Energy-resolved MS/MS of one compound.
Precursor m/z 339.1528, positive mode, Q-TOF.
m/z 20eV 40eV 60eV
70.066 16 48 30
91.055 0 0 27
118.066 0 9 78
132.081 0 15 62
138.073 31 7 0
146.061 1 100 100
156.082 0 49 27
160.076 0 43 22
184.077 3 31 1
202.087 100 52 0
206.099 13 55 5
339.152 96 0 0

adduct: [M+H]+
fragments: 206.099 C9H14F2NO2+; 184.077 C9H11FNO2+; 160.076 C10H10NO+; 156.082 C8H11FNO+; 146.061 C6H9FNO2+; 138.073 C5H10F2NO+; 132.081 C6H11FNO+; 118.066 C5H9FNO+
formula: C17H20F2N2O3
smiles: c1cc(CCCC(=O)N2CCC(OC(F)F)C2)cc2c1NC(=O)C2
name: 5-{4-[(3S)-3-(difluoromethoxy)pyrrolidin-1-yl]-4-oxobutyl}-2,3-dihydro-1H-indol-2-one
